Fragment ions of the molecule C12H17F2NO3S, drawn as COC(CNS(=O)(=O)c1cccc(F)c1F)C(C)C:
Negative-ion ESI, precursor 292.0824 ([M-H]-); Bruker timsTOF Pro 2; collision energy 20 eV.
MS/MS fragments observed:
> 30 %:
158.992 [C6H4FO2S-] 292.083 [C12H16F2NO3S-]
5–30 %:
136.021 184.996 [C7H4FNO2S-] 257.053 [C11H12FNO3S-] 272.077 [C12H15FNO3S-]
≤ 5 %:
166.984 [C7H2FNOS-] 176.089
CCS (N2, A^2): 162.5
